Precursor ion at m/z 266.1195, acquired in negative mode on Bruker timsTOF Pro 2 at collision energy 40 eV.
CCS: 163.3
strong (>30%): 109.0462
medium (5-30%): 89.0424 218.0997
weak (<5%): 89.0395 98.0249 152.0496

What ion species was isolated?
[M-H]-
Ion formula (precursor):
C14H17FNO3-
Label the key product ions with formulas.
218.0997 C13H13FNO-, 152.0496 C11H6N-, 109.0462 C7H6F-, 98.0249 C4H4NO2-, 89.0395 C7H5-
Fragment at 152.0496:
C11H6N-
Formula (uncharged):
C14H18FNO3
Q: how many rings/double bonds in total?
6
Deduced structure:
Fc1cc(C(=O)NCC2(O)CCOCC2)ccc1C
